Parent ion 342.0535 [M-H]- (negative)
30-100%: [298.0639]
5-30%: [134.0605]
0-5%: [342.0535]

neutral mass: 343.0611
formula: C18H14ClNO4
neutral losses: CO2 (carbon dioxide) to 298.0639
smiles: CC(=O)c1ccc(NC(=O)C2Cc3ccc(Cl)cc3C(=O)O2)cc1
instrument: Orbitrap ID-X
collision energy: 20% (normalized)
